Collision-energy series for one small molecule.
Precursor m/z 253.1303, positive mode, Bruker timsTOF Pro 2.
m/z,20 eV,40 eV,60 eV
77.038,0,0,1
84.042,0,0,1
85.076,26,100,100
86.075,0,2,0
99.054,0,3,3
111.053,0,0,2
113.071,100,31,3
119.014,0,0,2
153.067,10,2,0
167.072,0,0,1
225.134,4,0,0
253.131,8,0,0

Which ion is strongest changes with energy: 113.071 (C5H9N2O+) at the low end, 85.076 (C4H9N2+) at the high end.
1. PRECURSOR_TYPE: [M+H]+
2. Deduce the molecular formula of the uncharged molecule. C11H16N4O3
3. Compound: N-(5-methyl-1,2-oxazol-3-yl)-3-(3-oxopiperazin-1-yl)propanamide
4. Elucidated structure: Cc1cc(NC(=O)CCN2CCNC(=O)C2)no1
